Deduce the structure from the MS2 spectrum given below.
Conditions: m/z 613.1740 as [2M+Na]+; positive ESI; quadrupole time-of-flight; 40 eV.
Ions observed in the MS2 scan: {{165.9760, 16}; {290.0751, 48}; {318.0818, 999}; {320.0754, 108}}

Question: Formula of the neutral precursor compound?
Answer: C12H17N5S2
Question: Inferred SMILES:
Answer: Cc1nc(CSc2nnnn2C2CCCCC2)cs1
